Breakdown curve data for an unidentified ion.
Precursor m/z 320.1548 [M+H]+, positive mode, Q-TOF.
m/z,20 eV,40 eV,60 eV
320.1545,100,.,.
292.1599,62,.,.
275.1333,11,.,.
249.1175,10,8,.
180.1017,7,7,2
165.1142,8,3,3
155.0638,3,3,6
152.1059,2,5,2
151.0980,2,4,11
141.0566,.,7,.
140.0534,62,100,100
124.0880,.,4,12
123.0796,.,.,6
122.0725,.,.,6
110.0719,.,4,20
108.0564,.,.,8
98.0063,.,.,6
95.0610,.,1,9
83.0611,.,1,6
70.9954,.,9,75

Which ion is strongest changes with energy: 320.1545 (C15H22N5OS+) at the low end, 140.0534 (C7H10NS+) at the high end.
Question: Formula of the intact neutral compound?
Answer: C15H21N5OS
Question: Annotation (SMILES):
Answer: C1(=O)CN(Cc2csc(C(C)C)n2)CCN1c1cnn(C)c1
Question: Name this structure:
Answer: 1-(1-methyl-1H-pyrazol-4-yl)-4-{[2-(propan-2-yl)-1,3-thiazol-4-yl]methyl}piperazin-2-one
